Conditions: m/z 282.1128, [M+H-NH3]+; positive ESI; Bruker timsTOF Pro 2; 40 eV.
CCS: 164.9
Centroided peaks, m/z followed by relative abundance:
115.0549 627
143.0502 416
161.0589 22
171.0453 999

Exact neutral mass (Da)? 298.1317
What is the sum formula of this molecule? C17H18N2O3
Proposed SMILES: NC(=O)C1CCCCN1C(=O)c1cccc(-c2ccoc2)c1
